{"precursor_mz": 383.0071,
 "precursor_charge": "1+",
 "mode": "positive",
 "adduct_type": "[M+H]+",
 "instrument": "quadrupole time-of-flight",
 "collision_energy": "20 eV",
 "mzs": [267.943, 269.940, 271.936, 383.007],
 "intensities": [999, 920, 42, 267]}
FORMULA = C15H15BrN2O3S
SMILES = O=C(O)C1CCCN1C(=O)CCc1nc2cc(Br)ccc2s1
